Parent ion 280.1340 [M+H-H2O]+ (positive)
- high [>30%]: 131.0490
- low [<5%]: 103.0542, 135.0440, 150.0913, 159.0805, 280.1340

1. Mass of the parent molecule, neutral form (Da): 297.1365
2. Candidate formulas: C18H19NO3 (+2.7 ppm), C8H20FN7O2S (-3.5 ppm), C10H23N3O5S (+4.9 ppm); 12 CHNOPSFCl formulas within 5 ppm
3. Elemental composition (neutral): C18H19NO3
4. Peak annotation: 159.0805 C11H11O+, 131.0490 C9H7O+
5. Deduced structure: c1cccc(C=CC(=O)NCC(O)c2ccc(OC)cc2)c1
6. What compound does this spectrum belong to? (-)-aegeline
7. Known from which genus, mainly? Aegle
8. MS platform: Orbitrap ID-X
9. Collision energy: NCE 20
